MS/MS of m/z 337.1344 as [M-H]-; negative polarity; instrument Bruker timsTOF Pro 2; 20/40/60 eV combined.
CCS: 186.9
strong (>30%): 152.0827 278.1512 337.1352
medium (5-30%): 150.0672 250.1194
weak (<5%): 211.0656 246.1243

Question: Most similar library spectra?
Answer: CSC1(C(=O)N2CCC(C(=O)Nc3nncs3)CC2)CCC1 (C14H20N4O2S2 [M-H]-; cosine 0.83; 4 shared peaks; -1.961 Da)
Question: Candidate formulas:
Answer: C15H22N4O3S (+1.2 ppm), C10H23ClN8OS (+3.8 ppm), C14H26O7S (+5.2 ppm); 52 CHNOPSFCl formulas within 10 ppm
Question: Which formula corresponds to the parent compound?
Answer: C15H22N4O3S
Question: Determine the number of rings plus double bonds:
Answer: 7
Question: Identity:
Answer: 1-[2-(1-methoxycyclobutyl)acetyl]-N-(1,3,4-thiadiazol-2-yl)piperidine-4-carboxamide
Question: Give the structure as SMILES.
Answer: COC1(CC(=O)N2CCC(C(=O)Nc3nncs3)CC2)CCC1
